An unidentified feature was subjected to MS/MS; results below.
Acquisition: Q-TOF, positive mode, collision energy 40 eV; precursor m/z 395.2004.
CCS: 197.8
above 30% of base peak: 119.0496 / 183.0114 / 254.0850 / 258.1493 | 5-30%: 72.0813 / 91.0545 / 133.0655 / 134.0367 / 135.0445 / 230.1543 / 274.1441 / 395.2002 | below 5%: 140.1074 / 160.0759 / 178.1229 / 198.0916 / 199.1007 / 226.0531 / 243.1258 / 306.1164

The [M+H]+ assignment implies a neutral mass of 395.2004 - 1.0073 = 394.1931 Da.
Of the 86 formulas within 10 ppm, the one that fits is C20H30N2O4S (+1.3 ppm, RDBE 7).
Product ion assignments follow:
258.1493 C16H20NO2+, loss of C4H11NO2S
254.0850 C12H16NO3S+, loss of C8H15NO
230.1543 C15H20NO+, loss of C5H11NO3S
183.0114 C8H7O3S+, loss of C12H24N2O
135.0445 C8H7O2+, loss of C12H24N2O2S
134.0367 C8H6O2+, loss of C12H25N2O2S
133.0655 C9H9O+, loss of C11H22N2O3S
119.0496 C8H7O+, loss of C12H24N2O3S
72.0813 C4H10N+, loss of C16H21NO4S
Fragment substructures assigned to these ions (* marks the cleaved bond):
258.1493 *c1ccc(C)c(C(=O)N2CCC3(CCCOC3)C2)c1
254.0850 *C(=O)c1cc(S(=O)(=O)N(CC)CC)ccc1C
183.0114 *C(=O)c1cc(S(*)(=O)=O)ccc1C
119.0496 *C(=O)c1cc(*)ccc1C
Identified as CCN(CC)S(=O)(=O)c1ccc(C)c(C(=O)N2CCC3(CCCOC3)C2)c1 (molecular formula C20H30N2O4S).
